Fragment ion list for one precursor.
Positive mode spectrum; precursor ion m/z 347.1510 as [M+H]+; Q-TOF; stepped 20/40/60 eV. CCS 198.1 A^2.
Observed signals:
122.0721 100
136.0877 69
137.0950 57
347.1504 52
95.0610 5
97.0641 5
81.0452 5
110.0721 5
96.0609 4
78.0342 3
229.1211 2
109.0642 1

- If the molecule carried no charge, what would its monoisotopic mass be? 346.1430
- Which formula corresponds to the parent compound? C20H18N4O2
- Total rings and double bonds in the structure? 14
- Substructure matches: nitrile, benzene ring
- Report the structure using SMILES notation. Cc1nnc(COc2ccc(Oc3ccc(C#N)cc3)cc2)n1C1CC1
- Compound: 4-{4-[(4-cyclopropyl-5-methyl-4H-1,2,4-triazol-3-yl)methoxy]phenoxy}benzonitrile
